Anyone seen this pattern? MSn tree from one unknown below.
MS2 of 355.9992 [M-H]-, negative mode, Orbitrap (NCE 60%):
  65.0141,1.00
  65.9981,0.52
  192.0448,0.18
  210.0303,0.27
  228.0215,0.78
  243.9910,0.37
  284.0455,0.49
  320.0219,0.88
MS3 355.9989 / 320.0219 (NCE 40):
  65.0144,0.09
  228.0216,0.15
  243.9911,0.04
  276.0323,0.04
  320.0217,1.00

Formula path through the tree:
C17H8Cl2N3O2-, minus ClH gives C17H7ClN3O2-
Question: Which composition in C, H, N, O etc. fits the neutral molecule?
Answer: C17H9Cl2N3O2
Question: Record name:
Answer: Ciliobrevin A
Question: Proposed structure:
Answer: n1c(C(C#N)=C(O)c2ccc(Cl)cc2Cl)[nH]c(=O)c2ccccc12
